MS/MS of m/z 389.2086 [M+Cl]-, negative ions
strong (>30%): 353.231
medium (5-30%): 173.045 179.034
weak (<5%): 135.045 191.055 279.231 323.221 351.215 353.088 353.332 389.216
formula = C20H34O5
fragments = 353.231 C20H33O5-
neutral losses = ClH (hydrogen chloride) to 353.231
class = Prenol lipids / Diterpenoids
smiles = CC1CCC2(CO)C(C(=O)O)=CCCC2C1(C)CCC(CO)CCO
instrument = Orbitrap ID-X
collision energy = NCE 30
